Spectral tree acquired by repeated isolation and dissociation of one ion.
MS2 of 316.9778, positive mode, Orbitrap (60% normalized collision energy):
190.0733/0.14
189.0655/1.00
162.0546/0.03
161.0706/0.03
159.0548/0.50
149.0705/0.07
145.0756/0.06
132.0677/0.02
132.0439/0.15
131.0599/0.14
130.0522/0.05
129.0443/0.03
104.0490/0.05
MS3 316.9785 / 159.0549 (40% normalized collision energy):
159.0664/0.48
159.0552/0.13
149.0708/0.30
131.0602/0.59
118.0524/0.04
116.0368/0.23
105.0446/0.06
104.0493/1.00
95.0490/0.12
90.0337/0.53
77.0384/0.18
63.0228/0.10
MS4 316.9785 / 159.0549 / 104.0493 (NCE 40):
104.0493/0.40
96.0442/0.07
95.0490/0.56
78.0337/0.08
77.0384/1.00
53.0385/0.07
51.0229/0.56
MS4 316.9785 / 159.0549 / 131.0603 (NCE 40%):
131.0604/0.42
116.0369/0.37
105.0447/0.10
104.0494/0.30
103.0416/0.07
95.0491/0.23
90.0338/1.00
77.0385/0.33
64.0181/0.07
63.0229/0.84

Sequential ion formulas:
C10H10IN2O2+, minus CH3IO gives C9H7N2O+, minus C2HNO gives C7H6N+
C10H10IN2O2+, minus CH3IO gives C9H7N2O+, minus CO gives C8H7N2+
{"adduct": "[M+H]+", "formula": "C10H9IN2O2", "smiles": "n1(C)nc2cc(C(=O)OC)ccc2c1I", "name": "Methyl 3-iodo-2-methyl-2H-indazole-6-carboxylate"}
